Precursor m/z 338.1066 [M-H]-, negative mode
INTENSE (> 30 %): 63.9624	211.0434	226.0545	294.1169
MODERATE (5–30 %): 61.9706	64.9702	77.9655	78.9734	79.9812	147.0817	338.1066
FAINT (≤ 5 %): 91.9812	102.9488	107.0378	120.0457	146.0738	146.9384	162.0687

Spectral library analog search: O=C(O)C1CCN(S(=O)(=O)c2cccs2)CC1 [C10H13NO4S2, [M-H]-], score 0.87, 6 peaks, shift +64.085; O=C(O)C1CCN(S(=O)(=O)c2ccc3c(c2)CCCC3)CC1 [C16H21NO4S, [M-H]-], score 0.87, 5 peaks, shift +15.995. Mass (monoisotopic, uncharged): 339.1140. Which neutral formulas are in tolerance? C16H21NO5S (-0.5 ppm), C12H17F4N5S (-0.6 ppm), C7H21ClF2N7O2P (-3.6 ppm); 33 CHNOPSFCl formulas within 5 ppm. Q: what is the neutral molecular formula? C16H21NO5S. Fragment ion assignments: 294.1169 C15H20NO3S-, 226.0545 C10H12NO3S-, 211.0434 C10H11O3S-, 147.0817 C10H11O-, 79.9812 H2NO2S-, 78.9734 HNO2S-, 77.9655 NO2S-, 63.9624 O2S-. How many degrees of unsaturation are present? 7. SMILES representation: CC1C(C(=O)O)CCN1S(=O)(=O)c1ccc2c(c1)CC(C)(C)O2. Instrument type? Orbitrap ID-X, MSn scans merged into one pseudo-MS2. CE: NCE 20/30/40/60 merged.
